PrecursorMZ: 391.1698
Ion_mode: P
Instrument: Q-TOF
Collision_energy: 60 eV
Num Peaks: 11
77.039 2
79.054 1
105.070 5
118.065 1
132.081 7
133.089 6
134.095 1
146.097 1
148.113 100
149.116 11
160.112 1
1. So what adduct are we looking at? [M+H]+
2. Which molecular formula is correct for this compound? C20H26N2O4S
3. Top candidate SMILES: COc1ccc(OC)c(S(=O)(=O)N2CCN(c3c(C)cccc3C)CC2)c1
